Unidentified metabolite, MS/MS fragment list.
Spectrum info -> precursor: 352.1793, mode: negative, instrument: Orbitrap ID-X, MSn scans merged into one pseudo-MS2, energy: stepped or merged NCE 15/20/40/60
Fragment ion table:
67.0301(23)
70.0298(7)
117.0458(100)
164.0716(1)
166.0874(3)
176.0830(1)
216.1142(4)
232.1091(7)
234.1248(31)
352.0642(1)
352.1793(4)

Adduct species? [M-H]-. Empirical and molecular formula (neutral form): C19H23N5O2. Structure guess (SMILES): O=C(CCn1ccc2cccnc21)NC1CC(Cn2cccn2)CC1O.
